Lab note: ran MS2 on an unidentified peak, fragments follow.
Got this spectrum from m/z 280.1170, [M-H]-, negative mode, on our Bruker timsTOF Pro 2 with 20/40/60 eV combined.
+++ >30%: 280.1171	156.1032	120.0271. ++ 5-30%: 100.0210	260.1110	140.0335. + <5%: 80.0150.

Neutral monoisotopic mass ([M-H]-): 280.1170 + 1.0073 = 281.1243 Da
Accurate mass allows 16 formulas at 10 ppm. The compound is C12H18F3NO3 (+1.4 ppm, 3 rings plus double bonds).
Product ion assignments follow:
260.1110 C12H16F2NO3-, loss of hydrogen fluoride (FH)
156.1032 C8H14NO2-, loss of C4H3F3O
140.0335 C4H5F3NO-, loss of C8H12O2
120.0271 C4H4F2NO-, loss of C8H13FO2
100.0210 C4H3FNO-, loss of C8H14F2O2
Suggested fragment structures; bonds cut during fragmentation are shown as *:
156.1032 *NC1(CC(=O)O)CCCCC1
140.0335 *NC(=O)CCC(F)(F)F
Identified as O=C(O)CC1(NC(=O)CCC(F)(F)F)CCCCC1 (molecular formula C12H18F3NO3).
